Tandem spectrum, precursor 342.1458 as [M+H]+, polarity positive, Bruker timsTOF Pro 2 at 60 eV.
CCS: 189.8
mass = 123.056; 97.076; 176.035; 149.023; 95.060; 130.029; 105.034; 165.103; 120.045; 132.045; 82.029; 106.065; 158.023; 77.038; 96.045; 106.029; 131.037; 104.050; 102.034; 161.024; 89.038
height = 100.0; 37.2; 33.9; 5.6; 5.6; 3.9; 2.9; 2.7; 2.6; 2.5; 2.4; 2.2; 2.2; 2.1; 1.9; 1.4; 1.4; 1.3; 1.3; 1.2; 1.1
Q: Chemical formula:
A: C18H19N3O4
Q: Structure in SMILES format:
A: Cc1nn(CCC)c(C)c1C(=O)Nc1ccc2oc(C(=O)O)cc2c1
Q: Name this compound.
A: 5-(3,5-dimethyl-1-propyl-1H-pyrazole-4-amido)-1-benzofuran-2-carboxylic acid
